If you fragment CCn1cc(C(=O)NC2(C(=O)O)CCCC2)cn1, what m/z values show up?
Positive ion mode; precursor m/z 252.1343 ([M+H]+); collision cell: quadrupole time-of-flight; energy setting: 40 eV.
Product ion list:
95.025	100	C4H3N2O+
123.056	99	C6H7N2O+
84.081	24	C5H10N+
96.045	14	C5H6NO+
68.013	13	C3H2NO+
140.081	6	C6H10N3O+
105.046	5	C6H5N2+
67.054	3	C5H7+
